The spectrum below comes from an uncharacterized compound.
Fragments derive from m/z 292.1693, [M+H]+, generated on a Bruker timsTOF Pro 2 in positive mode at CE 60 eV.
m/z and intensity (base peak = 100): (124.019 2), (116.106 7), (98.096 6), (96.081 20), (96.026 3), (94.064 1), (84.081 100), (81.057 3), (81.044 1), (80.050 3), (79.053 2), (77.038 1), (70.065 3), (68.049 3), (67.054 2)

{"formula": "C12H25N3O3S", "smiles": "CC1CN(S(=O)(=O)N2CCCCC2CN)C(C)CO1"}
